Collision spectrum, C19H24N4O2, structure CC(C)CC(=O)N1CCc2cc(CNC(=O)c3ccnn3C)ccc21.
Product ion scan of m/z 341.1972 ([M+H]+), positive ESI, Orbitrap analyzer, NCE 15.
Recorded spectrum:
216.138:100 204.138:62 132.081:13 341.197:5
